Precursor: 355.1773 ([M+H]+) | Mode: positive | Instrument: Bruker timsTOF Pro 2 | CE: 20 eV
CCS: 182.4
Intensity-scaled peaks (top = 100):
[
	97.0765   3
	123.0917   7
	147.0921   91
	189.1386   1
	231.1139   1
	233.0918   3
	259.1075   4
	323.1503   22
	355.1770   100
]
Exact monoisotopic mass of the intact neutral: 354.1692. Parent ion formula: C19H23N4O3+. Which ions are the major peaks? 323.1503 C18H19N4O2+, 147.0921 C9H11N2+, 123.0917 C7H11N2+. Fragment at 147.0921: C9H11N2+. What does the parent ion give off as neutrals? CH4O (methanol) to 323.1503. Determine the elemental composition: C19H22N4O3. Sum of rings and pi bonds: 11. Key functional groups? amide, methoxy, nitrile, benzene ring, pyrrolidine, imidazole. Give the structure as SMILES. COC1CC(c2nc(C)c(C)[nH]2)N(C(=O)COc2ccc(C#N)cc2)C1.
